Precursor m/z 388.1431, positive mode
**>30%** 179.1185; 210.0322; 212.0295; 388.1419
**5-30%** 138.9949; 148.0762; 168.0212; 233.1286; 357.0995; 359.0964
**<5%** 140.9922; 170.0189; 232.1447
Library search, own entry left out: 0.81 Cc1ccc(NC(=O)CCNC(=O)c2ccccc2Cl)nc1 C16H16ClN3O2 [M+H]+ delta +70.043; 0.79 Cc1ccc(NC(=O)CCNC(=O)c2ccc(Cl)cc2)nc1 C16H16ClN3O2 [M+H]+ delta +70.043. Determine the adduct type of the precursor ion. [M+H]+. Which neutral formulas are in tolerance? C19H14FN9 (+0.5 ppm), C20H22ClN3O3 (+2.2 ppm), C11H21F3N7O3P (-9.6 ppm); 109 CHNOPSFCl formulas within 10 ppm. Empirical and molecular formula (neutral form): C20H22ClN3O3. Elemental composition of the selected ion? C20H23ClN3O3+. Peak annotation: 210.0322 C10H9ClNO2+; 179.1185 C10H15N2O+; 148.0762 C9H10NO+. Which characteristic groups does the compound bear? amide; benzene ring; aryl chloride. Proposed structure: CNC(=O)c1ccc(CN(C)C(=O)CCNC(=O)c2ccccc2Cl)cc1. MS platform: Bruker timsTOF Pro 2. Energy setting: 20 eV. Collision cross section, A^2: 180.8.
